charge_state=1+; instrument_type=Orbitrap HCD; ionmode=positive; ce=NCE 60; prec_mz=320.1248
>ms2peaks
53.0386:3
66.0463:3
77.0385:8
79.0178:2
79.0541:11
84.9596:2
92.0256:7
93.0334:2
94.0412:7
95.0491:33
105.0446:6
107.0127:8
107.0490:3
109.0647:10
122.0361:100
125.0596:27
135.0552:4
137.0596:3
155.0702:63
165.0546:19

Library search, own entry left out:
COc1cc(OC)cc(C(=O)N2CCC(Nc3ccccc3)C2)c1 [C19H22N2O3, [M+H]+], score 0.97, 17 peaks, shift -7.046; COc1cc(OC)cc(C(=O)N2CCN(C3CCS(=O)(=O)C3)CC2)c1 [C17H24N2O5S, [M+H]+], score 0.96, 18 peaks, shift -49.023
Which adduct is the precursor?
[M+H]+
Neutral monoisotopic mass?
319.1168
Molecular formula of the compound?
C15H17N3O5
Interpreted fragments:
165.0546 C9H9O3+; 125.0596 C7H9O2+; 122.0361 C7H6O2+; 109.0647 C7H9O+; 107.0127 C6H3O2+; 95.0491 C6H7O+; 79.0541 C6H7+; 77.0385 C6H5+
Do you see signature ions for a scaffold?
77.0385 = phenyl
Structure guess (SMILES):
COc1cc(OC)cc(C(=O)N2CCC3(C2)NC(=O)NC3=O)c1
